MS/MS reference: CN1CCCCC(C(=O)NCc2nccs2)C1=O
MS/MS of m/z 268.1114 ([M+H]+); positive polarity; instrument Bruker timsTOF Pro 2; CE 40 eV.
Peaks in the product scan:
154.087 | 100 C8H12NO2+
84.082 | 85 C5H10N+
98.007 | 63 C4H4NS+
126.092 | 62 C7H12NO+
98.097 | 26 C6H12N+
115.033 | 14 C4H7N2S+
95.050 | 12 C6H7O+
72.046 | 10 C3H6NO+
CCS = 157.0
